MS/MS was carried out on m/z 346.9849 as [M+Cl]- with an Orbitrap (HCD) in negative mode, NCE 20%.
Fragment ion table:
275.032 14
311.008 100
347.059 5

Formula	C13H13ClN2OS2
Rdbe	8
Smiles	CCc1c(C(=O)NN=Cc2ccc(Cl)s2)csc1C
